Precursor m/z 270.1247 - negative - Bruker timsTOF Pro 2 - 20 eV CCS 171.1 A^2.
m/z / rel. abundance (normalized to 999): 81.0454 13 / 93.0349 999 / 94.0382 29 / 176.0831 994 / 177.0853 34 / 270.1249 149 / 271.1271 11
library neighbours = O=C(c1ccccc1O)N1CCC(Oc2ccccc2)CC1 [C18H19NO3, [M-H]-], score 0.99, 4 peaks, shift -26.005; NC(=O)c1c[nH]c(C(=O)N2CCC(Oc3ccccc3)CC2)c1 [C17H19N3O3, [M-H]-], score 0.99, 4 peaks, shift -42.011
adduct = [M-H]-
formula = C15H17N3O2
fragments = 176.0831 C9H10N3O-; 93.0349 C6H5O-
smiles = Cc1nc(C(=O)N2CCC(Oc3ccccc3)C2)c[nH]1
